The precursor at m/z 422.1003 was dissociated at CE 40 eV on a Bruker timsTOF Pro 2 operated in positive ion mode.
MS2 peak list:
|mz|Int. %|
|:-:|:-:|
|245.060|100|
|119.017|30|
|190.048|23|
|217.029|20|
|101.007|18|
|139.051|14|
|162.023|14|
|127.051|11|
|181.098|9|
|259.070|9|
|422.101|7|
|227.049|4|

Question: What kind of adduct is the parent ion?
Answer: [M+H]+
Question: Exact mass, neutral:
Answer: 421.0919
Question: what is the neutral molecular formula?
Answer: C16H18F3N3O5S
Question: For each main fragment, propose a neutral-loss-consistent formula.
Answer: 190.048 C8H7F3NO+, 119.017 C4H7O2S+
Question: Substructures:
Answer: lactam; sulfone; urea; benzene ring; trifluoromethyl
Question: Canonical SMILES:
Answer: O=C(NCC1CS(=O)(=O)C1)NC1CCN(c2cccc(OC(F)(F)F)c2)C1=O
